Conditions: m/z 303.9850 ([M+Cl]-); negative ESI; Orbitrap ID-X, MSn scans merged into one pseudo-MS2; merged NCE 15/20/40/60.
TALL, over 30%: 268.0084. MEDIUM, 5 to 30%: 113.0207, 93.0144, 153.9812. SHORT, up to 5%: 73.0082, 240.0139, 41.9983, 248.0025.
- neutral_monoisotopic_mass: 269.0167
- Elemental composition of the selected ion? C11H6Cl2F2N3O-
- Peak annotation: 268.0084 C11H5ClF2N3O-; 153.9812 C5HClN3O-; 113.0207 C6H3F2-; 93.0144 C6H2F-; 73.0082 C6H-
- Which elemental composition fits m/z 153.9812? C5HClN3O-
- What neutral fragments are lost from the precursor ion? ClH (hydrogen chloride) to 268.0084
- Anything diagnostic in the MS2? 41.9983 = cyanate
- Give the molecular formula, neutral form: C11H6ClF2N3O
- rdbe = 9
- Groups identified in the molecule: amide; benzene ring; pyrimidine; aryl fluoride; aryl chloride
- Structure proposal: n1cc(NC(=O)c2ccc(F)c(F)c2)cnc1Cl
